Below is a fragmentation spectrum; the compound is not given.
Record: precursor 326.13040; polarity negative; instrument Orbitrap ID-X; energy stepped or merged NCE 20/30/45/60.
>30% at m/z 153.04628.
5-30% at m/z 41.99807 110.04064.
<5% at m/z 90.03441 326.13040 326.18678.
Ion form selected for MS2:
[M-H]-
Neutral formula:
C18H18FN3O2
Annotated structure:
NC(=O)c1cc(NC(=O)NC2(Cc3ccccc3)CC2)ccc1F
